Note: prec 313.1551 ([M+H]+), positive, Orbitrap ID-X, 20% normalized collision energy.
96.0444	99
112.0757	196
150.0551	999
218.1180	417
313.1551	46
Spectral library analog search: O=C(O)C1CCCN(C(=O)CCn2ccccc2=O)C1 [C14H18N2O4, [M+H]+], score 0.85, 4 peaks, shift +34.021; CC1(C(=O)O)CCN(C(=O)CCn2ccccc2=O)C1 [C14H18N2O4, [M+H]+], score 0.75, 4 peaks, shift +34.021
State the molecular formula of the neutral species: C18H20N2O3
Formula, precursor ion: C18H21N2O3+
Top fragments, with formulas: 218.1180 C13H16NO2+; 150.0551 C8H8NO2+; 112.0757 C6H10NO+
Assigned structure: CC1CN(C(=O)CCn2ccccc2=O)Cc2ccccc2O1
